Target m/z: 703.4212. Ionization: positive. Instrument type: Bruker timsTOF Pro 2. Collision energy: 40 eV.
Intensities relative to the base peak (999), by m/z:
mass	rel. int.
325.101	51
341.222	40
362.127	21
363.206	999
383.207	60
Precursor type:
[2M+Na]+
How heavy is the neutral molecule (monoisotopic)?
340.2151
From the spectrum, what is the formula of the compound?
C21H28N2O2
Canonical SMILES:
CCc1ccccc1NC(=O)C12CC3CC(CC(NC(C)=O)(C3)C1)C2
